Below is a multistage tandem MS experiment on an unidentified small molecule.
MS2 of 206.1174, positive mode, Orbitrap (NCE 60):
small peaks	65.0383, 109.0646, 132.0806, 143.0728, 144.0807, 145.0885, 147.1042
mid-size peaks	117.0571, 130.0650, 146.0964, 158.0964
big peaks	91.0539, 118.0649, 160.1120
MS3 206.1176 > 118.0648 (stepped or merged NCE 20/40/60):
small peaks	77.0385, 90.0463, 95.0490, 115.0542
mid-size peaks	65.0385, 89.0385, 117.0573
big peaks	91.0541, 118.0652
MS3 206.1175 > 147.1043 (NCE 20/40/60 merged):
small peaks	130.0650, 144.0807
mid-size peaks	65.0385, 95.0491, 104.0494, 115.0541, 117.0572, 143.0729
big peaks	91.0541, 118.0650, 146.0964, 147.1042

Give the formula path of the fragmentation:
C12H16NO2+ -(C4H8O2)-> C8H8N+
C12H16NO2+ -(C2H3O2)-> C10H13N+
Q: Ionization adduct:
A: [M+H]+
Q: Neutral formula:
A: C12H15NO2
Q: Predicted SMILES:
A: O=C(O)Cc1ccccc1N1CCCC1
